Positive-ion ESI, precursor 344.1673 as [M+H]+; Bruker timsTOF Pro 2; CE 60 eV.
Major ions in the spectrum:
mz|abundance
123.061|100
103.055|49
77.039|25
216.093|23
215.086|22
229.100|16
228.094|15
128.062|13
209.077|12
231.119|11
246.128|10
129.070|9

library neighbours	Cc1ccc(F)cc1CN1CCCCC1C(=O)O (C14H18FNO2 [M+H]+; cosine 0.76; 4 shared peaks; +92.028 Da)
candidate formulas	C10H23F2N7O2S (-0.5 ppm), C13H25N7S2 (-3.7 ppm), C20H22FNO3 (+4.8 ppm), C14H27F2NO4S (-8.3 ppm); 45 CHNOPSFCl formulas within 10 ppm
formula	C20H22FNO3
fragments	128.062 C10H8+, 123.061 C8H8F+, 103.055 C8H7+
smiles	COCc1cc(CNC(=O)C2(O)CCc3ccccc3C2)ccc1F
